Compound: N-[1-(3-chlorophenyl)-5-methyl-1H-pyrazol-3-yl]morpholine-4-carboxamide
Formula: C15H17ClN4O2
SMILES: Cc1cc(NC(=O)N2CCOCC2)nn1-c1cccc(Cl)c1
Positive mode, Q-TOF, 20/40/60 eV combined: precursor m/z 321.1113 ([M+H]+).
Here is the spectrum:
<peaks>
mass=88.076; RelativeIntensity=14.1
mass=131.073; RelativeIntensity=5.5
mass=164.028; RelativeIntensity=6.7
mass=165.023; RelativeIntensity=5.4
mass=234.044; RelativeIntensity=100.0
mass=321.112; RelativeIntensity=48.9
</peaks>
